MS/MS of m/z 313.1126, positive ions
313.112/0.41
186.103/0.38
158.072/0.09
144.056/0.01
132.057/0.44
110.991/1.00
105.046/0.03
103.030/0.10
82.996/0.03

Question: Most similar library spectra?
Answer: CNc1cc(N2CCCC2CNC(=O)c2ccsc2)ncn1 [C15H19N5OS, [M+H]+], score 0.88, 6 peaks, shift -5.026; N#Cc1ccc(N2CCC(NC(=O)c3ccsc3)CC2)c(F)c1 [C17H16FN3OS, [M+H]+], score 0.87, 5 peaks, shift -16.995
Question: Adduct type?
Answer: [M+H]+
Question: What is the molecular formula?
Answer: C16H16N4OS
Question: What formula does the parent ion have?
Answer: C16H17N4OS+
Question: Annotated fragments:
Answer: 186.103 C11H12N3+, 158.072 C9H8N3+, 132.057 C7H6N3+, 110.991 C5H3OS+, 103.030 C6H3N2+, 82.996 C4H3S+
Question: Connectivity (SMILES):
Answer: c1(C(=O)NC2CCN(c3ccc(C#N)cn3)CC2)cccs1
Question: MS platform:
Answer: Bruker timsTOF Pro 2
Question: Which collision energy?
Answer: 20/40/60 eV combined
Question: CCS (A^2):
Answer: 176.4
